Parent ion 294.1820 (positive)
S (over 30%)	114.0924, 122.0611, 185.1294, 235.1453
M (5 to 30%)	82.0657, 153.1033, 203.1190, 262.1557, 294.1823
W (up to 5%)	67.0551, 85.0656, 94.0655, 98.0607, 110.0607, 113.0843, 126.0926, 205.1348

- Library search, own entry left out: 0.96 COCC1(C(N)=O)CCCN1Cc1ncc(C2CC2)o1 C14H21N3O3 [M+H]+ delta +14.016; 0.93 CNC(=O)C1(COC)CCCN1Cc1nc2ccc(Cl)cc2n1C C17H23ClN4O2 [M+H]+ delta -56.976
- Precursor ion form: [M+H]+
- What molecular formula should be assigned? C15H23N3O3
- Note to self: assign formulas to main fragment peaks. 262.1557 C14H20N3O2+; 235.1453 C13H19N2O2+; 185.1294 C9H17N2O2+; 122.0611 C7H8NO+; 114.0924 C6H12NO+
- How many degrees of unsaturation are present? 6
- Identified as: 1-[(5-cyclopropyl-1,3-oxazol-2-yl)methyl]-2-(methoxymethyl)-N-methylpyrrolidine-2-carboxamide
- Write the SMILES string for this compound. C1CC1c1cnc(CN2CCCC2(COC)C(=O)NC)o1
- Instrument: Bruker timsTOF Pro 2
- Energy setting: stepped 20/40/60 eV
